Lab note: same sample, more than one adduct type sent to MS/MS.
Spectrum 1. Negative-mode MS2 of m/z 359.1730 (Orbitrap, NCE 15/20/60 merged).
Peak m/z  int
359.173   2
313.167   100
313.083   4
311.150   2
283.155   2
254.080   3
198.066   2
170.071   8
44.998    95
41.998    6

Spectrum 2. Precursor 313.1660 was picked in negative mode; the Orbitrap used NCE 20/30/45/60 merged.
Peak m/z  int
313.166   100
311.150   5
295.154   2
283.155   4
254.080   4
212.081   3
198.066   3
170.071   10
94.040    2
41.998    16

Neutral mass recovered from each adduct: 314.1748 from 359.1730 as [M+HCOO]-, 314.1733 from 313.1660 as [M-H]-.
1. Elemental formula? C17H22N4O2
2. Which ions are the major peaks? from the [M+HCOO]- precursor, 313.167 C17H21N4O2-; 41.998 CNO-
3. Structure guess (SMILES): CCC(C)C(CO)NC(=O)c1cccc(Nc2ncccn2)c1
